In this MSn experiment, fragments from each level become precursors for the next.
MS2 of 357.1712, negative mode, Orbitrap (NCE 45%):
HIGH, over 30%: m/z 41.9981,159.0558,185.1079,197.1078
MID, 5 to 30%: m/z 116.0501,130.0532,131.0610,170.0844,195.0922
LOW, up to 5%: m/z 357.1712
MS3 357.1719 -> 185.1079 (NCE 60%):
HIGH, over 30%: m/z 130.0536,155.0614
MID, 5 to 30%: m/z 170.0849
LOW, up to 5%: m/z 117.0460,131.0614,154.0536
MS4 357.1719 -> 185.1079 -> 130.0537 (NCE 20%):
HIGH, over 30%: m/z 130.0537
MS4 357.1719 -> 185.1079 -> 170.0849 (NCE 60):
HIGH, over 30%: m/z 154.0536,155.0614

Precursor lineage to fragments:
C22H21N4O- -(C10H8N2O)-> C12H13N2- -(C4H7)-> C8H6N2-
C22H21N4O- -(C10H8N2O)-> C12H13N2- -(CH3)-> C11H10N2-
ADDUCT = [M-H]-
FORMULA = C22H22N4O
SMILES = c1cccc2[nH]c(CC3CCN(C(=O)c4ccc(C#N)cc4C)CC3)nc12
NAME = 4-{4-[(1H-1,3-benzodiazol-2-yl)methyl]piperidine-1-carbonyl}-3-methylbenzonitrile
